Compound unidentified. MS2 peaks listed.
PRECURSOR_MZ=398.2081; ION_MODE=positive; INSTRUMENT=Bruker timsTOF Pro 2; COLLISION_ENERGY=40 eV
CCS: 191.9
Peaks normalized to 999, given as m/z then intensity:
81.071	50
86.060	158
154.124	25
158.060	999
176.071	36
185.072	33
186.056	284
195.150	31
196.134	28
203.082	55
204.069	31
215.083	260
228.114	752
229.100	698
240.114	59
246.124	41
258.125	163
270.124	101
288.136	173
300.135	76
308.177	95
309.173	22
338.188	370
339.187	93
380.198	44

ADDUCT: [M+H]+
NEUTRAL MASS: 397.2002
FORMULA: C22H27N3O4
RDBE: 11
GROUPS: amide, methoxy, benzene ring, pyridine
NAME: 1-[10-(6-methoxyquinoline-2-carbonyl)-3-oxa-7,10-diazaspiro[5.6]dodecan-7-yl]ethan-1-one
SMILES: COc1ccc2nc(C(=O)N3CCN(C(C)=O)C4(CCOCC4)CC3)ccc2c1
